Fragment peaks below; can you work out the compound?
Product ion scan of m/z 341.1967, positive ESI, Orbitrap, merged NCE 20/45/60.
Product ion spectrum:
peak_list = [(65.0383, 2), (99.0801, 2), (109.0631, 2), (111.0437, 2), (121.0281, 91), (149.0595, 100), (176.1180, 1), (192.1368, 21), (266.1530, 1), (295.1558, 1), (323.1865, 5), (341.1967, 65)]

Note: [M+H]+ assumed; M = 341.1967 - 1.0073 = 340.1894 Da.
A 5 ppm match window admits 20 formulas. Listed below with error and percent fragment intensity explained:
C14H25ClN8 +1.0 ppm, 97%
C19H24N4O2 -1.5 ppm, 100%
C11H26ClFN8O -2.3 ppm, 98%
C16H25FN4O3 -4.8 ppm, 99%
Going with C19H24N4O2 here - most fragments fit it, -1.5 ppm off, RDBE 10.
What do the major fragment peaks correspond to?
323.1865 C19H23N4O+, loss of water (H2O)
192.1368 C10H16N4+, loss of C9H9O2
149.0595 C9H9O2+, loss of C10H16N4
121.0281 C7H5O2+, loss of C12H20N4
Fragmentation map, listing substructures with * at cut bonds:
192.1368 *NCc1ccnc(N2CCCCC2)n1
149.0595 *C(=O)c1ccc(OCC)cc1
121.0281 *Oc1ccc(C(*)=O)cc1
ID: c1cc(C(=O)NCc2ccnc(N3CCCCC3)n2)ccc1OCC  FORMULA: C19H24N4O2
